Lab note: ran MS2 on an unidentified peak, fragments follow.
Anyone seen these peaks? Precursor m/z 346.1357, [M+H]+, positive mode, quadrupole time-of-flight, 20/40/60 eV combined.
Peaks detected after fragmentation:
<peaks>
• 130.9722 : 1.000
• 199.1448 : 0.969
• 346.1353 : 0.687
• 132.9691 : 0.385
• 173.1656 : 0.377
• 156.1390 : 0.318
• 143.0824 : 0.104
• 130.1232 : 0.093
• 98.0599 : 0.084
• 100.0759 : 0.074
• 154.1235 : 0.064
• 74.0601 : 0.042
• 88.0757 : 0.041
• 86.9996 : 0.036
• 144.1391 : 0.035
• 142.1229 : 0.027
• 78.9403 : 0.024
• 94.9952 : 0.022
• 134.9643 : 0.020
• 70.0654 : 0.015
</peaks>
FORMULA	C15H24ClN3O2S
SMILES	C1CN(CC(C)C)CC(CNC(=O)NCc2ccc(Cl)s2)O1
